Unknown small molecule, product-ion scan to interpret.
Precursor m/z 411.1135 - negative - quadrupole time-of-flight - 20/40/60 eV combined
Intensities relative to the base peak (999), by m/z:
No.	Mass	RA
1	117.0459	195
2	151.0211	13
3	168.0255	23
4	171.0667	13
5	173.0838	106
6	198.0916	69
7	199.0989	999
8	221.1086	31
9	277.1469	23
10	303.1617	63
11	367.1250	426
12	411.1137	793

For [M-H]- the neutral molecule weighs 411.1135 + 1.0073 = 412.1208.
formula_candidates=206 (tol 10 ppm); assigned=C20H20N4O4S; error=+0.6 ppm; rdbe=13
Reading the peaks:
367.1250 C19H19N4O2S-, loss of carbon dioxide (CO2)
199.0989 C11H11N4-, loss of C9H8O4S
173.0838 C9H9N4-, loss of C11H10O4S
Rough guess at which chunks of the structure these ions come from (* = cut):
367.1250 *c1cc(C)c(C)c(S(=O)(=O)Nc2cccc(-c3nnc4n3CCC4)c2)c1
199.0989 *Nc1cccc(-c2nnc3n2CCC3)c1
Result: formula C20H20N4O4S, SMILES Cc1cc(C(=O)O)cc(S(=O)(=O)Nc2cccc(-c3nnc4n3CCC4)c2)c1C
